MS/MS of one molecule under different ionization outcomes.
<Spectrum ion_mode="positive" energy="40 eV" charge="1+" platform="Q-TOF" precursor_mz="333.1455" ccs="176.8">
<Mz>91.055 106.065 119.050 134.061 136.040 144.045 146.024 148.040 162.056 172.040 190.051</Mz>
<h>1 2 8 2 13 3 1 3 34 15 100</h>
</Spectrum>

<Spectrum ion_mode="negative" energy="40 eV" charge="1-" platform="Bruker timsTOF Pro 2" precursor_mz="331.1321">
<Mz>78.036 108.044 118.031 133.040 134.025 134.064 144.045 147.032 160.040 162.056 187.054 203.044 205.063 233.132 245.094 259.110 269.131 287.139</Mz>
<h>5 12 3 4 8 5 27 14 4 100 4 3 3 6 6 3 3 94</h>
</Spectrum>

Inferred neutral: 332.1382 from 333.1455 as [M+H]+; 332.1394 from 331.1321 as [M-H]-
FORMULA: C17H20N2O5
FRAGMENTS: from the [M-H]- precursor, 287.139 C16H19N2O3-, 162.056 C9H8NO2-, 144.045 C9H6NO-, 134.025 C7H4NO2-, 108.044 C6H6NO-
SMILES: C1(C(=O)O)CCC(C)N(C(=O)c2cccc3c2OC(C)C(=O)N3)C1
